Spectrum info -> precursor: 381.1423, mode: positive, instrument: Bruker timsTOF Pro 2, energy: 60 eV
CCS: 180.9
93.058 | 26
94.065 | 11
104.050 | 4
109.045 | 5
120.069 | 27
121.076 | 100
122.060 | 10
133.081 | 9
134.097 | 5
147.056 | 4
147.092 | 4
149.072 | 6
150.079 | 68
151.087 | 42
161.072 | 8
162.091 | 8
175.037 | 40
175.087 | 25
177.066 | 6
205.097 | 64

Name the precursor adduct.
[M+H]+
Formula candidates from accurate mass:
C19H19F3N2O3 (+0.6 ppm), C12H25ClF3N4O2P (-1.5 ppm), C12H16F4N8O2 (+4.7 ppm), C15H25ClF4O4 (-7.2 ppm), C17H27ClFO4P (+8.1 ppm); 125 CHNOPSFCl formulas within 10 ppm
What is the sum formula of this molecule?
C19H19F3N2O3
Identify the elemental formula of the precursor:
C19H20F3N2O3+
Major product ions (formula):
151.087 C8H11N2O+; 121.076 C7H9N2+; 120.069 C7H8N2+
Ring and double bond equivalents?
10
Substructure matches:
amide; benzene ring; pyridine; trifluoromethyl
State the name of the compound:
2-methyl-N-{5H,7H,8H-pyrano[4,3-b]pyridin-3-yl}-3-[4-(trifluoromethoxy)phenyl]propanamide
Give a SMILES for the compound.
CC(Cc1ccc(OC(F)(F)F)cc1)C(=O)Nc1cnc2c(c1)COCC2
